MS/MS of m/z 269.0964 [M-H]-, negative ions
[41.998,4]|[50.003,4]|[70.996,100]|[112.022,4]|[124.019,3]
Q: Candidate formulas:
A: C12H18N2O3S (-0.5 ppm), C10H12F2N6O (-1.4 ppm), C13H11FN6 (+2.8 ppm); 13 CHNOPSFCl formulas within 5 ppm
Q: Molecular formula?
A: C12H18N2O3S
Q: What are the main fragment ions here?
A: 112.022 C5H6NS-; 41.998 CNO-
Q: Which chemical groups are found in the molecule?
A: carboxylic acid; amide; thiazole
Q: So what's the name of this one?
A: 2-[(2,4-dimethyl-1,3-thiazol-5-yl)formamido]-2,3-dimethylbutanoic acid
Q: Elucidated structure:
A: Cc1nc(C)c(C(=O)NC(C)(C(=O)O)C(C)C)s1
Q: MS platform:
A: Orbitrap ID-X
Q: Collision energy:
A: 60% (normalized)
